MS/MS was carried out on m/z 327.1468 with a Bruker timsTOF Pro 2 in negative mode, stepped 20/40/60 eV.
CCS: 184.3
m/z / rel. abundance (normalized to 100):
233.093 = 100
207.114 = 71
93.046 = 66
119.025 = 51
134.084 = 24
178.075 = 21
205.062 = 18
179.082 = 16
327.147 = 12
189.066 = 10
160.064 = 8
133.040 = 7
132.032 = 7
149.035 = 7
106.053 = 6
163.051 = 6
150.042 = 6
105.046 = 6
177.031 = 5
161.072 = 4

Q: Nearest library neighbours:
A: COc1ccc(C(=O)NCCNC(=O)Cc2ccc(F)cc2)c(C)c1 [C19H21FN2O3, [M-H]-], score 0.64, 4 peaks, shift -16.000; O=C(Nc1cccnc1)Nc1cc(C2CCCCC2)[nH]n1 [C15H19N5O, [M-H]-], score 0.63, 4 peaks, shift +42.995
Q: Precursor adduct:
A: [M-H]-
Q: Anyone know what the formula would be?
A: C17H20N4O3
Q: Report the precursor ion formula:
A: C17H19N4O3-
Q: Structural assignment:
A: CCNc1ccc(C(=O)OCC)cc1NC(=O)Cc1cncnc1
